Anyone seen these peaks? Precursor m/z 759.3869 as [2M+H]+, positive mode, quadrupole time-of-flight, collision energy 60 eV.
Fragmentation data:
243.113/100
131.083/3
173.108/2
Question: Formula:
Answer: C22H25N3O3
Question: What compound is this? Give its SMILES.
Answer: Cn1cc(CNCc2cccc(CO)c2)c(-c2ccc3c(c2)OCCCO3)n1
